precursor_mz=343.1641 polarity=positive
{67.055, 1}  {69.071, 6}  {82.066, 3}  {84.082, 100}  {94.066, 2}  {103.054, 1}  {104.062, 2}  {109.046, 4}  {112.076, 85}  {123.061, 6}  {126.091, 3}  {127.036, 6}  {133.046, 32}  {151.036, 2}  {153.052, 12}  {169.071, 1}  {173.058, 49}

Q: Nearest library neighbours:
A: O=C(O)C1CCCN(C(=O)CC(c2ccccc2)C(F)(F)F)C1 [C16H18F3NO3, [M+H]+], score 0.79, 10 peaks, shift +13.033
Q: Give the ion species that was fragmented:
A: [M+H]+
Q: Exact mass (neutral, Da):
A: 342.1555
Q: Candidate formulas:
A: C18H25F2O2P (+2.3 ppm), C17H24F2N2OS (-2.7 ppm), C17H21F3N2O2 (+3.8 ppm), C12H22ClF3N6 (+6.3 ppm), C20H18N6 (-7.2 ppm); 54 CHNOPSFCl formulas within 10 ppm
Q: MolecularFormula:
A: C17H21F3N2O2
Q: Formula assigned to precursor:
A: C17H22F3N2O2+
Q: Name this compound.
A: 1-acetyl-N-{[2-methyl-4-(trifluoromethyl)phenyl]methyl}piperidine-3-carboxamide
Q: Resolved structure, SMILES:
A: CC(=O)N1CCCC(C(=O)NCc2ccc(C(F)(F)F)cc2C)C1
Q: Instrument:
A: Bruker timsTOF Pro 2
Q: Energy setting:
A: 60 eV
Q: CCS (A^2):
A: 178.8
